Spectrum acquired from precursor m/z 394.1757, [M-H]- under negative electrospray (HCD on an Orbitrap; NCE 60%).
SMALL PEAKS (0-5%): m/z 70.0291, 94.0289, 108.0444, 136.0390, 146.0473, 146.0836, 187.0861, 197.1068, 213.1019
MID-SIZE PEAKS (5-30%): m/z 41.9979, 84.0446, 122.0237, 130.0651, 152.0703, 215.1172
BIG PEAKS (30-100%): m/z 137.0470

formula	C22H25N3O4
smiles	COc1cc(NC(=O)Nc2ccc3c(c2)CCCN3C(=O)C2CC2)cc(OC)c1
